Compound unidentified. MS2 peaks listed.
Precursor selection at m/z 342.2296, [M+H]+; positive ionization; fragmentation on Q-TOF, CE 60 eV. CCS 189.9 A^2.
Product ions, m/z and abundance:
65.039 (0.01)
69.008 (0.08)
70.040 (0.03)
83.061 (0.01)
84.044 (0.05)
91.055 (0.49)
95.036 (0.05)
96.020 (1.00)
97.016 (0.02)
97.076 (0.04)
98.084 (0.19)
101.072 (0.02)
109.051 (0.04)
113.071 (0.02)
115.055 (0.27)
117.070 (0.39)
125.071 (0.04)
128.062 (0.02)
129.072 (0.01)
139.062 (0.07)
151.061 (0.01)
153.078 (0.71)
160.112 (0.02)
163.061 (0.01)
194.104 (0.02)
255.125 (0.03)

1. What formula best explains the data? C19H27N5O
2. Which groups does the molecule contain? amide, tertiary amine, benzene ring, piperazine
3. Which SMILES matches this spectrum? CN1CCN(C(=O)c2ncn(C(C)(C)C)n2)CC1Cc1ccccc1
4. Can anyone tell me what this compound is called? 2-benzyl-4-(1-tert-butyl-1H-1,2,4-triazole-3-carbonyl)-1-methylpiperazine
